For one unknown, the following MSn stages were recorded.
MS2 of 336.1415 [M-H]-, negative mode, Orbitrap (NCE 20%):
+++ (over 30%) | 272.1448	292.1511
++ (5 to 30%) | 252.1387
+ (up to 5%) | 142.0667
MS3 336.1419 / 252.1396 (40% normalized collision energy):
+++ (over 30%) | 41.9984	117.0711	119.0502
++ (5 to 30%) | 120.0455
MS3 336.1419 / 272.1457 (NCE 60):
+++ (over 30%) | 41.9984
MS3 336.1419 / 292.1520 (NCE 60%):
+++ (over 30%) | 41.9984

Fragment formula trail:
C18H20F2NO3-, minus CH2F2O2 gives C17H18NO-
C18H20F2NO3-, minus CHFO2 gives C17H19FNO-
C18H20F2NO3-, minus CO2 gives C17H20F2NO-
formula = C18H21F2NO3
smiles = O=C(C1CCC(F)(F)CC1)N1CCC(C(=O)O)(c2ccccc2)C1
